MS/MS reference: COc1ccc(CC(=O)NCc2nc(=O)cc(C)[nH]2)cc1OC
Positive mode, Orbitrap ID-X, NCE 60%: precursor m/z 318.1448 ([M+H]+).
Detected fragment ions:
```text
84.044;7
91.054;3 "C7H7+"
107.049;8 "C7H7O+"
108.057;5
111.055;56 "C5H7N2O+"
135.044;3 "C8H7O2+"
140.082;50 "C6H10N3O+"
151.075;100 "C9H11O2+"
```
